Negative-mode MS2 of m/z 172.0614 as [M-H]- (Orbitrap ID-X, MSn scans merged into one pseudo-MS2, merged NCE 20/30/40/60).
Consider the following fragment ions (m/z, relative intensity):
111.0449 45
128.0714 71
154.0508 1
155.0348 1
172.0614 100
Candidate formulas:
C7H11NO4 (-0.8 ppm)
Provide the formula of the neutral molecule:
C7H11NO4
Annotate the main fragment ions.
128.0714 C6H10NO2-, 111.0449 C6H7O2-
Detected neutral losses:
CO2 (carbon dioxide) to 128.0714
Name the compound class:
Carboxylic acids and derivatives / Amino acids, peptides, and analogues
Record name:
trans-ACPD
Structure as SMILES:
C(=O)(O)C1CCC(N)(C(=O)O)C1
